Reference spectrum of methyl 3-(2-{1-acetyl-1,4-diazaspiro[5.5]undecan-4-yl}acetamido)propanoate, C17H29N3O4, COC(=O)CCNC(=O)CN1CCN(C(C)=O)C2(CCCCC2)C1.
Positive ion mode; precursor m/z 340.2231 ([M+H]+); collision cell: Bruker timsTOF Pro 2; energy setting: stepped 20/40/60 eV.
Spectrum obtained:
<mzs>86.060 124.113 228.135 229.119 246.146 255.171 298.212 340.224</mzs>
<intensities>100 19 17 23 18 44 21 66</intensities>
